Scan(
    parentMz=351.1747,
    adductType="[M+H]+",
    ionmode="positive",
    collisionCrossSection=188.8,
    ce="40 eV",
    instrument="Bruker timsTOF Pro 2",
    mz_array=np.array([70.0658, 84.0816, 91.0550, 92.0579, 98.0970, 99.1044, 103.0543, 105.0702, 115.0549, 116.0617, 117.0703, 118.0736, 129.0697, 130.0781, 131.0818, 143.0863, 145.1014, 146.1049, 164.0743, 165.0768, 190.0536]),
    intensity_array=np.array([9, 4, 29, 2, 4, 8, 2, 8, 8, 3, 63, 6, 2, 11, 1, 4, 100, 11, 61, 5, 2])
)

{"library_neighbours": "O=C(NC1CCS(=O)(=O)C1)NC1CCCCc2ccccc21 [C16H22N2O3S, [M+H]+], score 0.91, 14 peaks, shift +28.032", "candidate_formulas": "C18H24ClFN4 (+0.2 ppm), C17H31ClO3S (-2.3 ppm), C18H26N2O3S (+2.9 ppm), C10H22N8O6 (+3.4 ppm), C15H28Cl2N4O (+9.7 ppm); 52 CHNOPSFCl formulas within 10 ppm", "formula": "C18H26N2O3S", "fragments": "164.0743 C6H14NO2S+, 145.1014 C11H13+, 130.0781 C10H10+, 117.0703 C9H9+, 91.0550 C7H7+", "smiles": "CC(NC(=O)N1CC(C)S(=O)(=O)C(C)C1)c1cccc(C2CC2)c1"}
